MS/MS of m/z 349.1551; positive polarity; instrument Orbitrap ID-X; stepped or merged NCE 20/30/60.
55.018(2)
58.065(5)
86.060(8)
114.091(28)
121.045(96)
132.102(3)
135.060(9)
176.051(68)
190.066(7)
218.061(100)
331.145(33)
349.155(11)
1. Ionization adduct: [M+H]+
2. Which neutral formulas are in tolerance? C15H25ClF4O2 (-0.3 ppm), C18H21FN2O4 (-2.0 ppm), C11H18F2N8O3 (+2.4 ppm), C18H24ClF3O (+3.0 ppm), C9H20F4N8S (+3.0 ppm); 34 CHNOPSFCl formulas within 5 ppm
3. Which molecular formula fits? C18H21FN2O4
4. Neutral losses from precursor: H2O (water) to 331.145
5. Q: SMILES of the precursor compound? O=C(CCc1ncc(-c2ccccc2F)o1)N1CCOCC1CCO
